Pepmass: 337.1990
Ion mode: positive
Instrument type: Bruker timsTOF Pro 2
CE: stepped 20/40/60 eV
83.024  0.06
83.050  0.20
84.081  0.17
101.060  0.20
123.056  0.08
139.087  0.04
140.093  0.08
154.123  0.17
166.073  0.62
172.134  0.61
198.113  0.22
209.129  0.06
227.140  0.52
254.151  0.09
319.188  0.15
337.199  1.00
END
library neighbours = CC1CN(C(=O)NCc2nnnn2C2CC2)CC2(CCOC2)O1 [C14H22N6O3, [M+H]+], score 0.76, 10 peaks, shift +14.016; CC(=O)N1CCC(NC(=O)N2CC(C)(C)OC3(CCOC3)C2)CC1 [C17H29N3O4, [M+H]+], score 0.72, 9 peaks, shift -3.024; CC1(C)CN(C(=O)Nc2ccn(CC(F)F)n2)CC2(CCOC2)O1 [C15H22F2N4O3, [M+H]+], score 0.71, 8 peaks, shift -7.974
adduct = [M+H]+
neutral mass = 336.1910
formula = C15H24N6O3
smiles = C(=O)(NCc1nnnn1C1CC1)N1CC(C)(C)OC2(CCOC2)C1
